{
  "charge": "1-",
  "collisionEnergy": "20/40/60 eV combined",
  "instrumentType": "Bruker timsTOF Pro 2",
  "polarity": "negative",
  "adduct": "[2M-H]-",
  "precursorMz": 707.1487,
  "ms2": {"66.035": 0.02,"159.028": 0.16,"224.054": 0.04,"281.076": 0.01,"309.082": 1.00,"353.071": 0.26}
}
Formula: C17H14N4O3S
Precursor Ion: C34H27N8O6S2-
Fragments: 353.071 C17H13N4O3S-; 309.082 C16H13N4OS-; 224.054 C14H10NS-; 159.028 C10H7S-
Rdbe: 13
Name: 1-[1-(3-phenylthiophene-2-carbonyl)azetidin-3-yl]-1H-1,2,3-triazole-4-carboxylic acid
Smiles: O=C(O)c1cn(C2CN(C(=O)c3sccc3-c3ccccc3)C2)nn1
